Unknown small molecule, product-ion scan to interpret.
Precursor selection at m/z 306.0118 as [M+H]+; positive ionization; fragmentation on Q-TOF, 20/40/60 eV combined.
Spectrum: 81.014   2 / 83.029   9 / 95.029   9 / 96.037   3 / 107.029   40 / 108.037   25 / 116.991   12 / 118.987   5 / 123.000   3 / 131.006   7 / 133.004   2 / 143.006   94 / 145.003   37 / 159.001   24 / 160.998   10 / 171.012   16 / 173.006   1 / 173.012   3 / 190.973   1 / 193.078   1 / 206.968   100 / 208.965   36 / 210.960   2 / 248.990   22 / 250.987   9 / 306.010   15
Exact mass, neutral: 305.0037. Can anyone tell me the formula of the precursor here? C10H10ClFN3O3S+. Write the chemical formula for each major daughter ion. 206.968 C7H5ClFO2S+; 143.006 C7H5ClF+; 108.037 C7H5F+; 107.029 C7H4F+; 95.029 C6H4F+. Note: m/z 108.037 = C7H5F+. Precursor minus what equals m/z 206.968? C3H5N3O. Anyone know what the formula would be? C10H9ClFN3O3S. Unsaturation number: 7. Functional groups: sulfonamide; benzene ring; aryl fluoride; aryl chloride. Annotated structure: Cc1cc(S(=O)(=O)Nc2nonc2C)c(Cl)cc1F.
